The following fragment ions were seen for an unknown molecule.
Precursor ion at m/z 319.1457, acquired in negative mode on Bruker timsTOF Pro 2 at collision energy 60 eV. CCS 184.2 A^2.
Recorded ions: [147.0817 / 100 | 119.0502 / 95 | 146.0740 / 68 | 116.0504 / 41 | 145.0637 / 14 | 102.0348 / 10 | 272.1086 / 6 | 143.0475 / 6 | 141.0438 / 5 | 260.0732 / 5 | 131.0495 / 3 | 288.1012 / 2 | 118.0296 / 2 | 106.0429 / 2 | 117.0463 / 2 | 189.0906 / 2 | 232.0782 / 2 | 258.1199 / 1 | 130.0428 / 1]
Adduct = [M-H]-
Neutral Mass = 320.1525
Precursor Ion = C20H19N2O2-
Fragments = 147.0817 C10H11O-, 146.0740 C10H10O-, 145.0637 C10H9O-, 119.0502 C8H7O-, 116.0504 C8H6N-
Formula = C20H20N2O2
Rdbe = 12
Groups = amide, phenol, nitrile, benzene ring
Smiles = CN(Cc1ccc(C#N)cc1)C(=O)c1cc2c(cc1O)CCCC2
